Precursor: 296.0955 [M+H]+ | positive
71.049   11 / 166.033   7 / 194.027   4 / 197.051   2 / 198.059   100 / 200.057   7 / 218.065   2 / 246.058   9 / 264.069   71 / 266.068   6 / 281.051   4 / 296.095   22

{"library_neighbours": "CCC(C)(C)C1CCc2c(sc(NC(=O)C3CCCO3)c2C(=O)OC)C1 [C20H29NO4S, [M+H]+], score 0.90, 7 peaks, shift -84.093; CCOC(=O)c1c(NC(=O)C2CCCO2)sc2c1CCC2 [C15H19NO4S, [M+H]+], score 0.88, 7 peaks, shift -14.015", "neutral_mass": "295.0878", "formula": "C14H17NO4S", "fragments": "264.069 C13H14NO3S+, 246.058 C13H12NO2S+, 198.059 C9H12NO2S+, 194.027 C9H8NO2S+, 166.033 C8H8NOS+, 71.049 C4H7O+", "groups": "ester; amide; methoxy; thiophene", "smiles": "COC(=O)c1c(NC(=O)C2CCCO2)sc2c1CCC2", "instrument": "Bruker timsTOF Pro 2", "collision_energy": "20 eV", "ccs": "162.8"}
